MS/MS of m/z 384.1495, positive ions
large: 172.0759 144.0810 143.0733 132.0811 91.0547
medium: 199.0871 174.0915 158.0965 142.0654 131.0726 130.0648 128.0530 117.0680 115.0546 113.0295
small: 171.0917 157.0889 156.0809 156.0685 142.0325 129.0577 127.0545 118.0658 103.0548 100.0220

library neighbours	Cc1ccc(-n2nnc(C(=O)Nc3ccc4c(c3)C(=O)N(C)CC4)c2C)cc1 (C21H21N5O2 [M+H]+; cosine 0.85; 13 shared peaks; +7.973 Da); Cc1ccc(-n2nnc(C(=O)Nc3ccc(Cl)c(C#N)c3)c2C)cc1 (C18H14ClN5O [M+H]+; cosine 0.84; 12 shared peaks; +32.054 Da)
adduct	[M+H]+
candidate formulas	C16H28ClFNO4P (-1.6 ppm), C19H21N5O2S (+1.6 ppm), C17H28Cl2FNO3 (-2.1 ppm), C24H21N3S (-8.9 ppm), C14H19ClFN9O (+9.7 ppm); 100 CHNOPSFCl formulas within 10 ppm
formula	C19H21N5O2S
fragments	128.0530 C6H10NS+; 113.0295 C5H7NS+; 91.0547 C7H7+
smiles	Cc1ccc(-n2nnc(C(=O)N3CCOCC3c3nc(C)cs3)c2C)cc1
instrument	Bruker timsTOF Pro 2
collision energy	60 eV
ccs	193.7
